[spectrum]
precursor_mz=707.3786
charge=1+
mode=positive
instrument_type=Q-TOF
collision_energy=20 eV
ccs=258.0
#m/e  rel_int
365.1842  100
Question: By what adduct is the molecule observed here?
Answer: [2M+Na]+
Question: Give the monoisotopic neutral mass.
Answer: 342.1943
Question: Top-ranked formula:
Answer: C20H26N2O3
Question: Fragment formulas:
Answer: 365.1842 C20H26N2NaO3+
